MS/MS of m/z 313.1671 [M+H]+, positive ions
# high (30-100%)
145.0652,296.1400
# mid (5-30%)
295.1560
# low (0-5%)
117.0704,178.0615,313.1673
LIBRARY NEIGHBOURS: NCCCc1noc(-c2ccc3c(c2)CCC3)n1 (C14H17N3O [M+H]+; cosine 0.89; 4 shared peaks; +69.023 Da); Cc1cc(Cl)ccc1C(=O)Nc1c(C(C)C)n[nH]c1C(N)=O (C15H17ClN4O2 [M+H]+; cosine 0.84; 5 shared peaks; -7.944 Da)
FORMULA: C17H20N4O2
NEUTRAL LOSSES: H3N (ammonia) to 296.1400, H2O (water) to 295.1560
SMILES: CC(C)c1n[nH]c(C(N)=O)c1NC(=O)c1cccc2c1CCC2
NAME: 4-(2,3-dihydro-1H-indene-4-amido)-3-(propan-2-yl)-1H-pyrazole-5-carboxamide
INSTRUMENT: Bruker timsTOF Pro 2
COLLISION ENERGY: 20 eV
CCS: 176.9
